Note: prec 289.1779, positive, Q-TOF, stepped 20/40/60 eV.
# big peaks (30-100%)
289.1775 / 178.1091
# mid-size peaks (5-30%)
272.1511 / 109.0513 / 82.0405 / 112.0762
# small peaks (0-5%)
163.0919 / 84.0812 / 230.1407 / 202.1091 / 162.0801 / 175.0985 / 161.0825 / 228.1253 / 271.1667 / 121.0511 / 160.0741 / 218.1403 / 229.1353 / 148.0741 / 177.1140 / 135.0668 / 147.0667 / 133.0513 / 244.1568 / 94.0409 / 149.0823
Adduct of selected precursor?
[M+H]+
Neutral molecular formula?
C14H20N6O
Structurally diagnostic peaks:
84.0812 = tetrahydropyridinium (piperidine type)
Structural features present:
lactam
Candidate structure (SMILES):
n1nc2c(NC3CCC(=O)NC3C)nccn2c1C(C)C
